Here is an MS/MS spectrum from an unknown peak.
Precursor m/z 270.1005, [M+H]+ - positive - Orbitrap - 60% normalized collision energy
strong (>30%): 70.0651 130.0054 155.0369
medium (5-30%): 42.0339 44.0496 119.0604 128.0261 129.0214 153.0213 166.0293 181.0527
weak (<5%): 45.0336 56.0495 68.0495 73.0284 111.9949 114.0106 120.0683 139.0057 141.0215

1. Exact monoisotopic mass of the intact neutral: 269.0931
2. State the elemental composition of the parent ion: C12H17ClN3O2+
3. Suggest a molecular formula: C12H16ClN3O2
4. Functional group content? carboxylic acid; tertiary amine; aniline nitrogen; pyridine; piperazine; aryl chloride
5. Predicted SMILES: C1CN(C(C)C(=O)O)CCN1c1ccc(Cl)cn1
